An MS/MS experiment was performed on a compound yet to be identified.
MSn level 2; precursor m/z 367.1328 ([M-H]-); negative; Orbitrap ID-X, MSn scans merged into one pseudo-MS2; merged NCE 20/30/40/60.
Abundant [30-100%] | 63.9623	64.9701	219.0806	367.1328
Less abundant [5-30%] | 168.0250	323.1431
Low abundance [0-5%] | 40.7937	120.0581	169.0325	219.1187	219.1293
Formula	C17H24N2O5S
Smiles	Cc1cc(S(=O)(=O)N2CCC3OCCN(C)C3C2)cc(C(=O)O)c1C
